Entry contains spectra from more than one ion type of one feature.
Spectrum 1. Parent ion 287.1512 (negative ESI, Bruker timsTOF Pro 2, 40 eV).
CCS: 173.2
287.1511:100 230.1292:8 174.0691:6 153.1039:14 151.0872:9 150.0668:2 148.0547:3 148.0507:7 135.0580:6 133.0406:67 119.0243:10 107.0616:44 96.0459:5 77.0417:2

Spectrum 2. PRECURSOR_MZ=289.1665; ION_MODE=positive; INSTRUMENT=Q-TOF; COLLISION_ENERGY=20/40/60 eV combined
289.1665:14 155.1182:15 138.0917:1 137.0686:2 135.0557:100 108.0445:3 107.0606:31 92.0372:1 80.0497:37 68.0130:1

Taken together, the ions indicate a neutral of 288.1585 from 287.1512 as [M-H]-; 288.1592 from 289.1665 as [M+H]+.
Formula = C15H20N4O2
Fragments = from the [M-H]- precursor, 153.1039 C8H13N2O-, 151.0872 C8H11N2O-, 133.0406 C7H5N2O-, 119.0243 C6H3N2O-, 107.0616 C6H7N2-
Smiles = CN1CC2C(CCCN2C(=O)c2c[nH]nc2C2CC2)C1=O
